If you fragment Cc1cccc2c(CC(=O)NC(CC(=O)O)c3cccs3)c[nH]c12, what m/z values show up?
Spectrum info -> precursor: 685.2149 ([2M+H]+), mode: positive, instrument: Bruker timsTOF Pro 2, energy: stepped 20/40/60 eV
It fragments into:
111.025 = 3 / 112.022 = 5 / 113.004 = 9 / 144.081 = 76 / 146.087 = 5 / 155.017 = 35 / 157.012 = 3 / 172.077 = 6 / 189.103 = 100 / 214.088 = 2 / 259.116 = 2
